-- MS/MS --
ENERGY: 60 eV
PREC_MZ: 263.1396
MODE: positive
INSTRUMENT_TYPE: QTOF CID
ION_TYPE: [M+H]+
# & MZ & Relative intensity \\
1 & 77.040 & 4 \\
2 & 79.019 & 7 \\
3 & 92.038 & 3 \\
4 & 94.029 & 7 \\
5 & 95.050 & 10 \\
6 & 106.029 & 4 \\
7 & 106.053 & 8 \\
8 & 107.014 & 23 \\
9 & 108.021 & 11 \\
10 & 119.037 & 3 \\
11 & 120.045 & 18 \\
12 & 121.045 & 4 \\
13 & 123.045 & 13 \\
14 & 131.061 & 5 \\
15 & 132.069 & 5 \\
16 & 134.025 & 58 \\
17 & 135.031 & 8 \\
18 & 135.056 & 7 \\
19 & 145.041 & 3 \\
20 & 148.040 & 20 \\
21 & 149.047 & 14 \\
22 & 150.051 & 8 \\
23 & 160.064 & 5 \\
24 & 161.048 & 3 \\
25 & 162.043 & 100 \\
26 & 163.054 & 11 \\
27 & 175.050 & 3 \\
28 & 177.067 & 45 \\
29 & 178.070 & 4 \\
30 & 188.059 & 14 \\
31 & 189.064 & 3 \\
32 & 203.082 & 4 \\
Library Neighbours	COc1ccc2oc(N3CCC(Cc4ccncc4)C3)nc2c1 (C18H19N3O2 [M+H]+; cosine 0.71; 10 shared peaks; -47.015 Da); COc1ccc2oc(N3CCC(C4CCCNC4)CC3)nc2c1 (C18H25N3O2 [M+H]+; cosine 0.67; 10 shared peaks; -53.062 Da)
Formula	C14H18N2O3
Rdbe	7
Smiles	COc1ccc2oc(N3CCC(OC)CC3)nc2c1
